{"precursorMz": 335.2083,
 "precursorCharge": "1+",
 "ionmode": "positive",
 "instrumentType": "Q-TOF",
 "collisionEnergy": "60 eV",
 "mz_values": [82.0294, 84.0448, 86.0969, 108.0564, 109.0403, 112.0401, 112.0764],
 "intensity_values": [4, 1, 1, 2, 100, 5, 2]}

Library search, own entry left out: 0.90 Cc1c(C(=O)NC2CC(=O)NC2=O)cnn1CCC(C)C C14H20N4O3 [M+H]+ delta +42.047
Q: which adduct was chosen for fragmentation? [M+H]+
neutral_monoisotopic_mass: 334.2005
Formula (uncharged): C17H26N4O3
Assigned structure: CCCN(C(=O)c1cn(C(C)(C)C)nc1C)C1CC(=O)N(C)C1=O
